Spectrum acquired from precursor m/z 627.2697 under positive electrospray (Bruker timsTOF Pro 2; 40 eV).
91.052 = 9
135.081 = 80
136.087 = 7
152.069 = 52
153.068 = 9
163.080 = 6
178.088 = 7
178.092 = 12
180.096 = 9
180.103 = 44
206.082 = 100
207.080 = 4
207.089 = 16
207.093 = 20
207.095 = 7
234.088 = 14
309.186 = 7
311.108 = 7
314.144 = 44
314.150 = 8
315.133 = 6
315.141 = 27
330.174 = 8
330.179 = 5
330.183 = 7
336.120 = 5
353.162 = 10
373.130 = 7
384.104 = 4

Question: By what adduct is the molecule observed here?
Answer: [2M+H]+
Question: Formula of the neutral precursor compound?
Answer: C18H19NO4
Question: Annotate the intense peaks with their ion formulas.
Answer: 314.144 C18H20NO4+; 206.082 C11H12NO3+; 135.081 C9H11O+
Question: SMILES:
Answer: Cc1ccc(OC(C)C(=O)Nc2ccc3c(c2)OCCO3)cc1
